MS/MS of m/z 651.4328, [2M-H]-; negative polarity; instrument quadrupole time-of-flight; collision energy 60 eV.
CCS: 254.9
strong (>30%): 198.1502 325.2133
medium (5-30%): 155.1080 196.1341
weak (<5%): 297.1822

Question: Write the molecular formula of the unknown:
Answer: C17H30N2O4
Question: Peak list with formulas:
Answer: 325.2133 C17H29N2O4-, 198.1502 C11H20NO2-, 196.1341 C11H18NO2-, 155.1080 C9H15O2-
Question: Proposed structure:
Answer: CC(C)CC1(C(=O)N2CCOC(CN(C)CC(=O)O)C2)CCC1
